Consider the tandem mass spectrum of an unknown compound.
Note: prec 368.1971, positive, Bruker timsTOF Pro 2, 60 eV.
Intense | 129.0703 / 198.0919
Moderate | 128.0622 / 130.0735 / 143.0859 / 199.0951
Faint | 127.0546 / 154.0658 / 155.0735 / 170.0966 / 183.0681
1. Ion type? [M+H]+
2. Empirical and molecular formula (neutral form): C21H25N3O3
3. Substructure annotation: amide, lactam, benzene ring
4. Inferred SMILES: Cc1cccc(-c2ccc(C(=O)NC3C(=O)NCC34CCOCC4)n2C)c1
5. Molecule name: 1-methyl-5-(3-methylphenyl)-N-{3-oxo-8-oxa-2-azaspiro[4.5]decan-4-yl}-1H-pyrrole-2-carboxamide
